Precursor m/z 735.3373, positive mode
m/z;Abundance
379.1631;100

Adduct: [2M+Na]+
Neutral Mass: 356.1736
Formula: C20H24N2O4
Fragments: 379.1631 C20H24N2NaO4+
Instrument: Bruker timsTOF Pro 2
Collision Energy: stepped 20/40/60 eV
Ccs: 257.8
